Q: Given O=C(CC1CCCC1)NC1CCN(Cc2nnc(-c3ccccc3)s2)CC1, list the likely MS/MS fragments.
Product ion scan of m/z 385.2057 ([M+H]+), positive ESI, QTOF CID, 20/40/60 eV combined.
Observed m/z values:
[70.0666, 7];
[83.0867, 4];
[113.1083, 19];
[180.1393, 14];
[223.1818, 100];
[385.2065, 38]
Ion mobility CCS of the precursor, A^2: 200.5
